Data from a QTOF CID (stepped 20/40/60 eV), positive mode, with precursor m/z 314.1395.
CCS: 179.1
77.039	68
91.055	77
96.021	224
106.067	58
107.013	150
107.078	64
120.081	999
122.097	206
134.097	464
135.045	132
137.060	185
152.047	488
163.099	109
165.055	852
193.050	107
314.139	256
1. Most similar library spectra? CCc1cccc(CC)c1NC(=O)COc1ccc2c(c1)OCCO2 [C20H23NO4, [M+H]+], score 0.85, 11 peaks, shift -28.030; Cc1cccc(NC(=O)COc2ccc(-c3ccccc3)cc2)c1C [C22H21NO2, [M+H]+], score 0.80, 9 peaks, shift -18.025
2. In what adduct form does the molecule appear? [M+H]+
3. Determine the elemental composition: C18H19NO4
4. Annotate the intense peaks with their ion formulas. 165.055 C9H9O3+; 134.097 C9H12N+; 122.097 C8H12N+; 120.081 C8H10N+; 96.021 C5H4O2+
5. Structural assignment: Cc1ccc(NC(=O)COc2ccc3c(c2)OCCO3)c(C)c1
